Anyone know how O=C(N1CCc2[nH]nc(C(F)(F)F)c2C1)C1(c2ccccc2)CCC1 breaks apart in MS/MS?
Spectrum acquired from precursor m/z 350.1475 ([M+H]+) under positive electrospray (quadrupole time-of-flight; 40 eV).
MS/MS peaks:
high: 91.0547 [C7H7+]	103.0547 [C8H7+]	117.0702 [C9H9+]	131.0859 [C10H11+]. mid: 105.0703 [C8H9+]	115.0546 [C9H7+]	116.0618	129.0704 [C10H9+]	155.0423	175.0481 [C7H6F3N2+]	190.0592 [C7H7F3N3+]	192.0750 [C7H9F3N3+]	230.0902 [C10H11F3N3+]	294.1219 [C15H15F3N3+]	322.1167 [C16H15F3N3O+]. low: 133.0651 [C9H9O+].
CCS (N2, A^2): 173.1
